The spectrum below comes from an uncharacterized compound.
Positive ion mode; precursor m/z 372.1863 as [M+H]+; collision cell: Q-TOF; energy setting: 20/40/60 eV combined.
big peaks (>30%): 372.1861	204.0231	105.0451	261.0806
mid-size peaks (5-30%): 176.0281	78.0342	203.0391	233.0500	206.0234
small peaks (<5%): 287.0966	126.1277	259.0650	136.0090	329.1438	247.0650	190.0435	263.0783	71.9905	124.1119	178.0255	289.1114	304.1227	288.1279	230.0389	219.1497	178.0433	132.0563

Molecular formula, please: C19H25N5OS
Structural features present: amide; tertiary amine; aniline nitrogen; pyridine; thiazole
Which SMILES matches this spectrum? O=C(c1csc(Nc2ccccn2)n1)N1CCCN(CC2CCC2)CC1
